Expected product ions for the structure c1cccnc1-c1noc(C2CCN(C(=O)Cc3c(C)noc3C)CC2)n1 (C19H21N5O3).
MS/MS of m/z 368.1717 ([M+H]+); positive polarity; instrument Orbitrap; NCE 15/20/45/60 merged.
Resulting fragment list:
abundant [over 30%]:
68.0491 [C4H6N+]; 84.0804 [C5H10N+]; 110.0596 [C6H8NO+]; 120.0552 [C6H6N3+]; 368.1710 [C19H22N5O3+]
less abundant [5 to 30%]:
55.0540 [C4H7+]; 56.0492 [C3H6N+]; 67.0539 [C5H7+]; 82.0647 [C5H8N+]; 94.0647 [C6H8N+]; 96.0440 [C5H6NO+]; 105.0443 [C6H5N2+]; 112.0753 [C6H10NO+]; 231.1240 [C12H15N4O+]
low abundance [up to 5%]:
43.0177 [C2H3O+]; 69.0331 [C4H5O+]
